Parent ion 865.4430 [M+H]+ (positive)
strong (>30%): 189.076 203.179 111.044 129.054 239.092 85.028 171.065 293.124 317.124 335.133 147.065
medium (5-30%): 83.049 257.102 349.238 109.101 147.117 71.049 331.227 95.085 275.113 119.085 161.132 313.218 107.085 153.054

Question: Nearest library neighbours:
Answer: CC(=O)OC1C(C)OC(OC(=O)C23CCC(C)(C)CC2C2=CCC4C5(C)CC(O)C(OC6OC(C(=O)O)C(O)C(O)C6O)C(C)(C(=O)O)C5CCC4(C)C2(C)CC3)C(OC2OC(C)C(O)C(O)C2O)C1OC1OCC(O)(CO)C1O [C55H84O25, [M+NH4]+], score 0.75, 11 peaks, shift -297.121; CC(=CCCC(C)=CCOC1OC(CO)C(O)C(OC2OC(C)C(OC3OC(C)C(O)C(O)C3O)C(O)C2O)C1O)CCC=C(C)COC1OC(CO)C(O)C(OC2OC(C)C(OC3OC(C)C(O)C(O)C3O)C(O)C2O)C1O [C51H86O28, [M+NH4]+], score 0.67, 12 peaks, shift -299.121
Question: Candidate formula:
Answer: C41H68O19
Question: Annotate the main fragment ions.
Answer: 239.092 C12H15O5+; 203.179 C15H23+; 189.076 C8H13O5+; 129.054 C6H9O3+; 111.044 C6H7O2+
Question: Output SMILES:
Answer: C=CC(C)(O)CCC=C(C)CCC=C(C)COC1OC(C)C(OC2OC(C)C(OC3OC(C)C(OC4OC(C)C(OC(C)=O)C(O)C4O)C(O)C3O)C(O)C2O)C(O)C1O
Question: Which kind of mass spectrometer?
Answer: Orbitrap ID-X
Question: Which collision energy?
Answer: 20% (normalized)
